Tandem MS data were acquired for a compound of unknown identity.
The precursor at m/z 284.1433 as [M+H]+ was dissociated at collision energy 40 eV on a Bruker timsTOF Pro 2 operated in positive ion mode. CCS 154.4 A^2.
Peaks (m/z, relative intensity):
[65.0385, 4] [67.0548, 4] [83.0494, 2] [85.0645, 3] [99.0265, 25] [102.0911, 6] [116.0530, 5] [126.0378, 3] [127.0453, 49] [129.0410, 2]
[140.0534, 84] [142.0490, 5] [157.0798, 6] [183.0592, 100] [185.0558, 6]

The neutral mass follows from [M+H]+ as 284.1433 - 1.0073 = 283.1360 Da.
Considering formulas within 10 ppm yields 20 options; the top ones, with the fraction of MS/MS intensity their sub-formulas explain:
C10H22FN3O3S -2.0 ppm, 33%
C13H21N3O2S +2.0 ppm, 96%
C12H23ClFNO3 +3.4 ppm, 36%
C11H23FNO4P +4.1 ppm, 40%
C8H22ClN7S +5.1 ppm, 62%
C13H21N3O2S was retained as the molecular formula: +2.0 ppm, RDBE 5, best fragment agreement.
Interpretation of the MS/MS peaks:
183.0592 C8H11N2OS+, loss of C5H11NO
157.0798 C7H13N2S+, loss of C6H9NO2
140.0534 C7H10NS+, loss of C6H12N2O2
127.0453 C6H9NS+, loss of C7H13N2O2
102.0911 C5H12NO+, loss of C8H10N2OS
67.0548 C5H7+, loss of C8H15N3O2S
65.0385 C5H5+, loss of C8H17N3O2S
Substructure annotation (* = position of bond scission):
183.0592 *C(=O)NCCc1sc(C)nc1C
157.0798 *NCCc1sc(C)nc1C
140.0534 *CCc1sc(C)nc1C
127.0453 *Cc1sc(C)nc1C
It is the C13H21N3O2S compound drawn as O1CCC(CNC(=O)NCCc2sc(C)nc2C)C1.
